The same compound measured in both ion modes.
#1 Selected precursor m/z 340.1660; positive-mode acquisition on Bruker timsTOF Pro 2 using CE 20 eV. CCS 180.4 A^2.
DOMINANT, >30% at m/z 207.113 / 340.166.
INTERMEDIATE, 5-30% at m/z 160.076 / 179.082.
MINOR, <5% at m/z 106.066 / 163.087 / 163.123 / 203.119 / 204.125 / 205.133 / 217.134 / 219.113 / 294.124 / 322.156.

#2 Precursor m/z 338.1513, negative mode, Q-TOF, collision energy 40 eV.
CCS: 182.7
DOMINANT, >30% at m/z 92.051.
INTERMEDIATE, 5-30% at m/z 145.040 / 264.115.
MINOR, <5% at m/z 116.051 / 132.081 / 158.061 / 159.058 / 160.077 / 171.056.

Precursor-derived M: 339.1587 from 340.1660 as [M+H]+, 339.1586 from 338.1513 as [M-H]-.
Molecular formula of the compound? C19H21N3O3. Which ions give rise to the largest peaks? from the [M+H]+ precursor, 322.156 C19H20N3O2+; 207.113 C11H15N2O2+; 179.082 C9H11N2O2+; 163.087 C9H11N2O+; 160.076 C10H10NO+. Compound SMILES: CCN(Cc1ncccc1C(=O)O)C1CCN(c2ccccc2)C1=O. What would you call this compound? 2-{[ethyl(2-oxo-1-phenylpyrrolidin-3-yl)amino]methyl}pyridine-3-carboxylic acid.
